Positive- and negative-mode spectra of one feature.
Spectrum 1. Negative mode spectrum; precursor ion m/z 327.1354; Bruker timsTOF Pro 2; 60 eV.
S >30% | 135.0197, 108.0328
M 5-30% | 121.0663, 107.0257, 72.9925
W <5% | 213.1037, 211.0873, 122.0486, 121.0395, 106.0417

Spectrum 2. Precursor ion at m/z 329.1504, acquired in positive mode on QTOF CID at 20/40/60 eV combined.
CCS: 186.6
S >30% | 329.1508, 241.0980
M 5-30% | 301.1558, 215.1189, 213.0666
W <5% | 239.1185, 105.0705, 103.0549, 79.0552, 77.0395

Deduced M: 328.1427 from 327.1354 as [M-H]-, 328.1431 from 329.1504 as [M+H]+.
Which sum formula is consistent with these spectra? C18H20N2O4
What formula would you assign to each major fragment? from the [M-H]- precursor, 213.1037 C13H13N2O-, 135.0197 C6H3N2O2-, 121.0663 C8H9O-, 108.0328 C5H4N2O-, 107.0257 C5H3N2O-
Output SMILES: CCc1cccc(Oc2ccc(NC(=O)C3COCCO3)cn2)c1
